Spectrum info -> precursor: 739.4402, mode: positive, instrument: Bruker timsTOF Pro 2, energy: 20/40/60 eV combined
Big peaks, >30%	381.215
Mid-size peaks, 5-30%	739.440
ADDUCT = [2M+Na]+
FORMULA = C21H30N2O3
